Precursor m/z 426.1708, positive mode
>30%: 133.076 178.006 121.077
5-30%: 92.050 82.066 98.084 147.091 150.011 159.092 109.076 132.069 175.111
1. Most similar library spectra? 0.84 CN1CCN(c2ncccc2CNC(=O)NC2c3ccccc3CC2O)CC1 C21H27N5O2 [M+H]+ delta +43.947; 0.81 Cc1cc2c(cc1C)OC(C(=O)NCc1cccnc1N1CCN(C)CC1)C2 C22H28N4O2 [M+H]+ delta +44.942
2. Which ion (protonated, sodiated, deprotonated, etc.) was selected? [M+H]+
3. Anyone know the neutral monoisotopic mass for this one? 425.1619
4. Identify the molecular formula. C22H24ClN5O2
5. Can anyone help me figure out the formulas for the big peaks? 178.006 C9H5ClNO+, 133.076 C8H9N2+, 121.077 C7H9N2+, 92.050 C6H6N+, 82.066 C5H8N+
6. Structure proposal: Cc1onc(-c2ccccc2Cl)c1C(=O)NCc1cccnc1N1CCN(C)CC1
7. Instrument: Bruker timsTOF Pro 2
8. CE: 60 eV
9. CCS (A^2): 192.5
